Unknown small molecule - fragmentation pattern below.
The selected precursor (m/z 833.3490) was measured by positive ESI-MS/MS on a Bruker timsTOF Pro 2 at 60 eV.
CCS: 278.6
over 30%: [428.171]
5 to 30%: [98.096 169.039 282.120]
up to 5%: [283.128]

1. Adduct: [2M+Na]+
2. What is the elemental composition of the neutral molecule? C22H23N5O3
3. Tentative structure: O=C(NCC(=O)N1CCCCCC1c1noc(-c2ccccc2)n1)c1cccnc1
